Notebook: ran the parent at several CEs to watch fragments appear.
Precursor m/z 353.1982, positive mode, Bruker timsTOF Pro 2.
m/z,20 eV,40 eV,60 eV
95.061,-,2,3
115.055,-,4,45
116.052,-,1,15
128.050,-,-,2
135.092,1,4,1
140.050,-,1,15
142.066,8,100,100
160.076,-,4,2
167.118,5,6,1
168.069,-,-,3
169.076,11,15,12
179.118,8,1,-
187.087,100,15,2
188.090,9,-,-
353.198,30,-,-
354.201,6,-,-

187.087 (C11H11N2O+) is most intense at low collision energy but is overtaken by 142.066 (C10H8N+) at high collision energy.
What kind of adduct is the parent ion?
[M+H]+
Top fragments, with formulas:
187.087 C11H11N2O+; 169.076 C11H9N2+; 142.066 C10H8N+; 140.050 C10H6N+; 116.052 C8H6N+
Neutral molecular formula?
C20H24N4O2
2D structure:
Cn1cc(C2OCCCC2CNc2nc3ccccc3cc2CO)cn1
